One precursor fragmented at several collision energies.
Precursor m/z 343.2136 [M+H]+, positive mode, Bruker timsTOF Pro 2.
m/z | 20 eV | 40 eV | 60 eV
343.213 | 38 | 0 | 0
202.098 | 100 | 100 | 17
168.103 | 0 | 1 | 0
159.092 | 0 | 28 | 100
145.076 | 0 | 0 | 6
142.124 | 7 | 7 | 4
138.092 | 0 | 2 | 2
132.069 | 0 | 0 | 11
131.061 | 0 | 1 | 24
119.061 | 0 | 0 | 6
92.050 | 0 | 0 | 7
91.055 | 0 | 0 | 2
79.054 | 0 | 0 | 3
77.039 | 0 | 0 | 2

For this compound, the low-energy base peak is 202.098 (C11H12N3O+) and the high-energy base peak is 159.092 (C10H11N2+).
fragments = 202.098 C11H12N3O+, 159.092 C10H11N2+, 132.069 C8H8N2+, 131.061 C8H7N2+
formula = C19H26N4O2
smiles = O=C(NCCCc1nc2ccccc2[nH]1)N1CCC2(CCOCC2)C1
